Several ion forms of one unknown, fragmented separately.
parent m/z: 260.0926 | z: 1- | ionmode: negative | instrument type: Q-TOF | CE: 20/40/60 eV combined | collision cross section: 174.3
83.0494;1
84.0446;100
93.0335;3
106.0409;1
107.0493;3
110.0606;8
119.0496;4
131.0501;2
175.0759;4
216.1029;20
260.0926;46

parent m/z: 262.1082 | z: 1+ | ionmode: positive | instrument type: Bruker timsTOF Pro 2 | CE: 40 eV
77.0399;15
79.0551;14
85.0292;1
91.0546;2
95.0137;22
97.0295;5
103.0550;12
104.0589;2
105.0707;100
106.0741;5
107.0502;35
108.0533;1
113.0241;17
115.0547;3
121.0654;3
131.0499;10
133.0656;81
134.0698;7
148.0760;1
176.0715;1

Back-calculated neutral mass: 261.0999 from 260.0926 as [M-H]-, 261.1009 from 262.1082 as [M+H]+.
Formula	C14H15NO4
Fragments	from the [M+H]+ precursor, 133.0656 C9H9O+, 113.0241 C5H5O3+, 107.0502 C7H7O+, 105.0707 C8H9+, 95.0137 C5H3O2+
Smiles	OC(=O)C1(C(=O)NC2COc3ccccc3C2)CC1
Name	1-[(3,4-dihydro-2H-1-benzopyran-3-yl)carbamoyl]cyclopropane-1-carboxylic acid
